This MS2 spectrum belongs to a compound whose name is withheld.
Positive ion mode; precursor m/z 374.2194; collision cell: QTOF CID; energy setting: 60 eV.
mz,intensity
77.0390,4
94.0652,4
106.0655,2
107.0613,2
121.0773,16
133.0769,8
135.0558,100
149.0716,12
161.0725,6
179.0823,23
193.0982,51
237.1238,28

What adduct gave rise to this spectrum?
[M+H]+
Parent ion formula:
C19H28N5O3+
m/z 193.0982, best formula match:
C10H13N2O2+
Best-fit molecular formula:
C19H27N5O3
Assigned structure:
COCCn1nc(C(=O)N2CCCc3n[nH]cc3C2)c2c1C(C)OC(C)C2
